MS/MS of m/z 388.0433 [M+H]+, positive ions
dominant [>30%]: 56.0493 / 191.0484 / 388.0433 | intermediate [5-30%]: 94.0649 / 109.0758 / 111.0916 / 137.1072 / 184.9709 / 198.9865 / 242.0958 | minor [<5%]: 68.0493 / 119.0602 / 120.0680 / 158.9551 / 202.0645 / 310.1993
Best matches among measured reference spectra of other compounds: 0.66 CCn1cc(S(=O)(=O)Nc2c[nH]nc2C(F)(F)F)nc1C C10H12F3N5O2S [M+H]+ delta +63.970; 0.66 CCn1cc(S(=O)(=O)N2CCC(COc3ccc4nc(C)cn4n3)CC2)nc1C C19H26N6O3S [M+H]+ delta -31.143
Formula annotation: C13H18BrN5O2S
Assign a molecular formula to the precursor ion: C13H19BrN5O2S+
Interpreted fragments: 242.0958 C10H16N3O2S+; 198.9865 C7H8BrN2+; 56.0493 C3H6N+
The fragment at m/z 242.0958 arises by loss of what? C3H3BrN2
SMILES: CCn1cc(S(=O)(=O)N2CC(Cn3cc(Br)cn3)C2)nc1C
What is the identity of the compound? 4-({3-[(4-bromo-1H-pyrazol-1-yl)methyl]azetidin-1-yl}sulfonyl)-1-ethyl-2-methyl-1H-imidazole
Which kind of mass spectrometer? Orbitrap ID-X
Energy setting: NCE 20/45/60 merged
